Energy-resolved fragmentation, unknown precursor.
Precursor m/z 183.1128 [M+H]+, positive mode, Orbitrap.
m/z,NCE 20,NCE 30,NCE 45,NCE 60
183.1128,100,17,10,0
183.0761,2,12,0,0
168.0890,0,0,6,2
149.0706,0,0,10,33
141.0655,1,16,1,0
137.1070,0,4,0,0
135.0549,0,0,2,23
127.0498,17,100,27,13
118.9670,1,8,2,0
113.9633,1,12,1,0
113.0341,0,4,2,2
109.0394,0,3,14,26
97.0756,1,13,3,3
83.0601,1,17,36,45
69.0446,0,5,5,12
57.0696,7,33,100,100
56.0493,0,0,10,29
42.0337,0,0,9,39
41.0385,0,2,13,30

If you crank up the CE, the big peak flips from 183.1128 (C9H15N2O2+) to 57.0696 (C4H9+).
{"formula": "C9H14N2O2", "smiles": "Cn1cc(C(=O)O)c(C(C)(C)C)n1"}
